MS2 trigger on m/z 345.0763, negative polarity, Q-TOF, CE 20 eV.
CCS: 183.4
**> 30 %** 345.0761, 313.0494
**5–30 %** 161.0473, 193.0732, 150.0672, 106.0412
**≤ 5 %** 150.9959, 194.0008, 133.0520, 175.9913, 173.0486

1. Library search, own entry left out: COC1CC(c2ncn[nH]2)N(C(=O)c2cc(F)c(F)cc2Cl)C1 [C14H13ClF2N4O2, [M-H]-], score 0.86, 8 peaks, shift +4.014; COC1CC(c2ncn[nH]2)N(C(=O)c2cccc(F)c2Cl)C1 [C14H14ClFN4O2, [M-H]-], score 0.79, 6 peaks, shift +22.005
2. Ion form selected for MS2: [M-H]-
3. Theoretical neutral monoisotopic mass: 346.0833
4. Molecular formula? C16H15ClN4O3
5. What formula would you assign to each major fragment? 313.0494 C15H10ClN4O2-, 193.0732 C8H9N4O2-, 161.0473 C7H5N4O-
6. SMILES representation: COC1CC(c2ncn[nH]2)N(C(=O)c2cc3cc(Cl)ccc3o2)C1
